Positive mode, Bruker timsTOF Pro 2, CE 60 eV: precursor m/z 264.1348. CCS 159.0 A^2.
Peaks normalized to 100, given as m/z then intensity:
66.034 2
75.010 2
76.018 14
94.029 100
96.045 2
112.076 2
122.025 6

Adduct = [M+H]+
Neutral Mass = 263.1270
Precursor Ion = C13H18N3O3+
Fragments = 122.025 C6H4NO2+; 94.029 C5H4NO+; 76.018 C5H2N+
Formula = C13H17N3O3
Rdbe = 7
Groups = amide; phenol; tertiary amine; pyridine; morpholine; pyrrolidine
Smiles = CN1CCOC2CN(C(=O)c3cncc(O)c3)CC21
Name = 5-[(4aS,7aR)-4-methyl-octahydropyrrolo[3,4-b][1,4]oxazine-6-carbonyl]pyridin-3-ol
